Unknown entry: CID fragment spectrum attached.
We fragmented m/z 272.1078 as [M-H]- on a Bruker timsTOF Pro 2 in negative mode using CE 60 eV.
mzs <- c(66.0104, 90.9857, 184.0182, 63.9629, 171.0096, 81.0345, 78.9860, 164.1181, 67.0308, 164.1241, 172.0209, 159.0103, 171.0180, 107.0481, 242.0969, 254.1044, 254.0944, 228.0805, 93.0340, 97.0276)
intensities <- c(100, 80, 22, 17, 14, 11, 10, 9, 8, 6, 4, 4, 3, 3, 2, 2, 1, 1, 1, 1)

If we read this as [M-H]-, the neutral should be 272.1078 + 1.0073 = 273.1151 Da.
Candidates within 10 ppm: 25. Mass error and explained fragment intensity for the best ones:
C11H19N3O3S +1.3 ppm, 91%
C9H21FNO5P +3.4 ppm, 71%
C13H17F2NO3 -9.4 ppm, 67%
C11H16FN3O4 +9.5 ppm, 86%
No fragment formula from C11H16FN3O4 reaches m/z 63.9629, yet C11H19N3O3S explains it as O2S-.
Best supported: C11H19N3O3S, mass error +1.3 ppm, RDBE 4.
Explaining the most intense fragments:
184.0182 C6H6N3O2S-, loss of C5H12O
164.1181 C9H14N3-, loss of C2H4O3S
90.9857 C2H3O2S-, loss of C9H15N3O
78.9860 CH3O2S-, loss of C10H15N3O
67.0308 C3H3N2-, loss of C8H15NO3S
66.0104 C2N3-, loss of C9H18O3S
63.9629 O2S-, loss of C11H18N3O
Substructure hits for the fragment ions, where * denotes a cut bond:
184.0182 *CCc1n[nH]c(S(=O)(=O)CC*)n1
164.1181 *c1nc(CCC2CCCC2)n[nH]1
90.9857 *CCS(*)(=O)=O
78.9860 *CS(*)(=O)=O
The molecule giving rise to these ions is [nH]1nc(CCC2CCCC2)nc1S(=O)(=O)CCO (C11H19N3O3S).
